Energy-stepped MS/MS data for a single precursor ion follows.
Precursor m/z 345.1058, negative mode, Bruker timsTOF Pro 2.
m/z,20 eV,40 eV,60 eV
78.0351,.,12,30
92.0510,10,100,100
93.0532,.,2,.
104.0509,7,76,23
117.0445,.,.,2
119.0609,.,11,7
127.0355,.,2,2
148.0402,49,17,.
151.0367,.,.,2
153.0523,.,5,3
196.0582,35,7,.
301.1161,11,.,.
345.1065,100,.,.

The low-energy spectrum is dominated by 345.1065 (C18H15F2N2O3-), the high-energy spectrum by 92.0510 (C6H6N-).
Question: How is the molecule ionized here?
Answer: [M-H]-
Question: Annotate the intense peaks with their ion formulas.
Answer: 301.1161 C17H15F2N2O-; 196.0582 C10H8F2NO-; 148.0402 C8H6NO2-; 119.0609 C7H7N2-; 104.0509 C7H6N-; 92.0510 C6H6N-; 78.0351 C5H4N-
Question: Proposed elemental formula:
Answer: C18H16F2N2O3
Question: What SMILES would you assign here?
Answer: O=C(O)C(Cc1ccncc1)NC(=O)C1CC1c1ccc(F)c(F)c1
Question: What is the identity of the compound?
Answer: 2-{[2-(3,4-difluorophenyl)cyclopropyl]formamido}-3-(pyridin-4-yl)propanoic acid
